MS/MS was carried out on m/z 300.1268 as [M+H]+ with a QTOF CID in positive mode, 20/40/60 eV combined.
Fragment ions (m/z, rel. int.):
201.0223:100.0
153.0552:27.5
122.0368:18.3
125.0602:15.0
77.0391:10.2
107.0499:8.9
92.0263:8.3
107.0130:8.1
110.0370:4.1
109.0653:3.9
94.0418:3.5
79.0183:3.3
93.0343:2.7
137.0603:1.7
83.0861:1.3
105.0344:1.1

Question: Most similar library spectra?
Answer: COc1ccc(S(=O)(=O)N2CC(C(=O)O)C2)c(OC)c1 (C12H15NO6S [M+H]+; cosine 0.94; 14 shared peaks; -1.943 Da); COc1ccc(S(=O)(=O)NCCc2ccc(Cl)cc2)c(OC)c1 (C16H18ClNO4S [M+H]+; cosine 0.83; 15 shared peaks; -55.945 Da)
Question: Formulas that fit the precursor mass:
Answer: C14H21NO4S (+1.3 ppm), C9H22ClN5O2S (+4.2 ppm), C11H25NO4S2 (-10.0 ppm); 30 CHNOPSFCl formulas within 10 ppm
Question: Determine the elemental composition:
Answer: C14H21NO4S
Question: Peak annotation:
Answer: 201.0223 C8H9O4S+, 125.0602 C7H9O2+, 122.0368 C7H6O2+, 109.0653 C7H9O+, 107.0499 C7H7O+, 94.0418 C6H6O+, 92.0263 C6H4O+, 77.0391 C6H5+
Question: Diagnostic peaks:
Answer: 77.0391 = phenyl
Question: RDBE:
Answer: 5
Question: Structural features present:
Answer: methoxy, sulfonamide, benzene ring
Question: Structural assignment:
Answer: COc1ccc(S(=O)(=O)NC2CCCCC2)c(OC)c1
